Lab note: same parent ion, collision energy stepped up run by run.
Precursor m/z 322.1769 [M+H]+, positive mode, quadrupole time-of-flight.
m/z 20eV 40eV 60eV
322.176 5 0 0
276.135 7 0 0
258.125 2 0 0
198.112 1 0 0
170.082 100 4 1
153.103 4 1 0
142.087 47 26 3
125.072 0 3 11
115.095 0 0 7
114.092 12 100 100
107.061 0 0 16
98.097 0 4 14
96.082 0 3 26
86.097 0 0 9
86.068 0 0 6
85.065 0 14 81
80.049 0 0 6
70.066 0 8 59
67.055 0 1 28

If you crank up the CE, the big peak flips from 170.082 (C8H12NO3+) to 114.092 (C6H12NO+).
- Formula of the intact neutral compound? C16H23N3O4
- Resolved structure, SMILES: CCOc1ncc(C)cc1NC(=O)CN1CCCCC(O)C1=O
